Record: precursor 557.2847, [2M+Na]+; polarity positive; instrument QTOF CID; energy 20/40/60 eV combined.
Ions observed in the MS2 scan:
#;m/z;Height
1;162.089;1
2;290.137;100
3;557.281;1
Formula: C14H21NO4
Fragments: 290.137 C14H21NNaO4+
Groups: carboxylic acid; amide; pyrrolidine
Smiles: O=C(O)CCCCC(=O)N1CC2C3CCC(O3)C2C1
